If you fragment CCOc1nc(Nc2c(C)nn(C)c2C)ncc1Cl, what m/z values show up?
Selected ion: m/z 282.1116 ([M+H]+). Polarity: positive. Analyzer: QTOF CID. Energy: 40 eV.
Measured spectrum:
mz,intensity
109.076,100
134.072,24
149.083,9
151.098,16
182.012,12
184.028,7
196.028,25
201.077,7
206.012,7
223.038,11
237.054,29
254.081,18
